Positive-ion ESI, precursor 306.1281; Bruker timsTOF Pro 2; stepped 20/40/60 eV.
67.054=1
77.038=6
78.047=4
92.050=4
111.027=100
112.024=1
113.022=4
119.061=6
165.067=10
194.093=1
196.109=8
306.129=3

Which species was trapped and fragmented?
[M+H]+
Which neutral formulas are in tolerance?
C12H20FN3O3S (-0.4 ppm), C15H19N3O2S (+3.4 ppm), C12H17F2N3O4 (+6.9 ppm); 42 CHNOPSFCl formulas within 10 ppm
Formula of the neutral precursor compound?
C15H19N3O2S
Give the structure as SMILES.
Cc1ccc(CN(C)C(=O)c2c[nH]nc2C2CCOC2)s1
